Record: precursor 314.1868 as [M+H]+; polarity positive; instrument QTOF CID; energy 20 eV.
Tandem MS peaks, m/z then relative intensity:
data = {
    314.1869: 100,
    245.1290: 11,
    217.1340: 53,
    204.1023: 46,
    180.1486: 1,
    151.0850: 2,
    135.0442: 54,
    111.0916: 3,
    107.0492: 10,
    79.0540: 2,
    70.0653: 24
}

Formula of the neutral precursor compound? C18H23N3O2
Enter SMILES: C1(C(=O)N2CCCC2c2c(C)nn(C)c2C)CC1c1ccco1
Which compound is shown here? 4-{1-[2-(furan-2-yl)cyclopropanecarbonyl]pyrrolidin-2-yl}-1,3,5-trimethyl-1H-pyrazole
